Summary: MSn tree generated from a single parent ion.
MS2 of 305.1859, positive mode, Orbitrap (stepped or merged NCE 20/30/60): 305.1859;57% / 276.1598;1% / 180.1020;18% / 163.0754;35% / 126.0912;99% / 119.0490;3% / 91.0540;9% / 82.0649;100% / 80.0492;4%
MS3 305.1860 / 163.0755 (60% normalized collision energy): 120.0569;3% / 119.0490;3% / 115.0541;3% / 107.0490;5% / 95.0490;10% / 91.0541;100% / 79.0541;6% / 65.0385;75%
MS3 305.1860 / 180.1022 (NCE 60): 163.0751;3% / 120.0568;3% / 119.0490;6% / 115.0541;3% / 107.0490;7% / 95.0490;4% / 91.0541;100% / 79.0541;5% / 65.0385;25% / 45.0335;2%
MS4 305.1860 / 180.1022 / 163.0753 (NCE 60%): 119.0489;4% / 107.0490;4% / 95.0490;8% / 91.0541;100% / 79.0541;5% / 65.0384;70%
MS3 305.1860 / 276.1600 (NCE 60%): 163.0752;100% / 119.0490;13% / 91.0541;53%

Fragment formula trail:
C17H25N2O3+, minus C7H14N2O gives C10H11O2+
C17H25N2O3+, minus C7H11NO gives C10H14NO2+, minus H3N gives C10H11O2+
C17H25N2O3+, minus CH3N gives C16H22NO3+
Precursor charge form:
[M+H]+
Formula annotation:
C17H24N2O3
Translate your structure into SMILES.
O=C(CCC1CCNC1)NCCc1ccc2c(c1)OCCO2
